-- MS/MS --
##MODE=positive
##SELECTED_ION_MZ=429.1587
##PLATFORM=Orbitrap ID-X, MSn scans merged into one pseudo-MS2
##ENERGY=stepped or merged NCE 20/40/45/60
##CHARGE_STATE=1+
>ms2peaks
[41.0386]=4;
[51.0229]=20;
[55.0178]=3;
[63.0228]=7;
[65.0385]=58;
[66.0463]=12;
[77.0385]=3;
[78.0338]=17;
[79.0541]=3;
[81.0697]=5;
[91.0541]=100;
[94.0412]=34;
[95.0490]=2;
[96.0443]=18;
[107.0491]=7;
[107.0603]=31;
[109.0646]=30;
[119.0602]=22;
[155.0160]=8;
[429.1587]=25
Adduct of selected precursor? [M+H]+. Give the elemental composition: C21H24N4O4S. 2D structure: Cc1ccc(S(=O)(=O)N2C(=O)CCC2C(=O)N2CCN(c3ccccn3)CC2)cc1. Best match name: 1-(4-METHYLBENZENESULFONYL)-5-[4-(PYRIDIN-2-YL)PIPERAZINE-1-CARBONYL]PYRROLIDIN-2-ONE.
